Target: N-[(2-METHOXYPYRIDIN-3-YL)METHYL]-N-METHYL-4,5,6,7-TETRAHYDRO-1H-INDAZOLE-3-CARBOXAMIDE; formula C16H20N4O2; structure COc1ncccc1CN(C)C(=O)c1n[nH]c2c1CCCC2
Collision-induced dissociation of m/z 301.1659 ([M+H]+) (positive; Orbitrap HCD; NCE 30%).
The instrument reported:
<mz>94.065 110.060 122.060</mz>
<intensity>7 24 100</intensity>
<annotation>"C6H8N+" "C6H8NO+" "C7H8NO+"</annotation>
